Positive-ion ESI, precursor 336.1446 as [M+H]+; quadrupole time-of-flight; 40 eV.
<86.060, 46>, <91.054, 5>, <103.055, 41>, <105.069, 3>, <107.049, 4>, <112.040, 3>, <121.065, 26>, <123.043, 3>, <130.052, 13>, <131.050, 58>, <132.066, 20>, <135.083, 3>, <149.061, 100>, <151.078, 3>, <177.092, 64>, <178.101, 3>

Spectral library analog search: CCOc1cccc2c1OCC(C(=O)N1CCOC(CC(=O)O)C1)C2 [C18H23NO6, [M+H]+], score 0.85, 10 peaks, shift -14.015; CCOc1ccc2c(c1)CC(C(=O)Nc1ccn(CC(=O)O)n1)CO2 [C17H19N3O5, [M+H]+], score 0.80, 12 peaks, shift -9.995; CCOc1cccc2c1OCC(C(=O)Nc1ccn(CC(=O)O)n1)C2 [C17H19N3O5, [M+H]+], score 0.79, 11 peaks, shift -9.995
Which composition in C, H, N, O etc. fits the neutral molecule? C17H21NO6
Identify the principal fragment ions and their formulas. 177.092 C11H13O2+; 149.061 C9H9O2+; 132.066 C5H10NO3+; 131.050 C9H7O+; 130.052 C5H8NO3+; 121.065 C8H9O+; 103.055 C8H7+; 86.060 C4H8NO+
Resolved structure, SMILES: C(C)Oc1cccc2c1OCC(C(=O)N1CCOC(C(=O)O)C1)C2
Compound: 4-(8-ethoxy-3,4-dihydro-2H-1-benzopyran-3-carbonyl)morpholine-2-carboxylic acid
